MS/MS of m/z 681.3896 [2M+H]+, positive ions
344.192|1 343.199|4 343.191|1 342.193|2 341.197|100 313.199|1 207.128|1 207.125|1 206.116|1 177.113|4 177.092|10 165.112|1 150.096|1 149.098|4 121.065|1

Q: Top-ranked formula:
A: C19H24N4O2
Q: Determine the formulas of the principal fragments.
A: 341.197 C19H25N4O2+, 177.113 C9H13N4+, 177.092 C11H13O2+, 149.098 C10H13O+
Q: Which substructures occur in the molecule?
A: amide, benzene ring, piperazine
Q: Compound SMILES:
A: Cc1cc(C)c(OCC(=O)N2CCN(c3cnccn3)CC2)c(C)c1
Q: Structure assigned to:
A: 1-[4-(pyrazin-2-yl)piperazin-1-yl]-2-(2,4,6-trimethylphenoxy)ethan-1-one
Q: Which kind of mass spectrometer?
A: Bruker timsTOF Pro 2
Q: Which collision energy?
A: 40 eV
Q: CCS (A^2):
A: 271.9
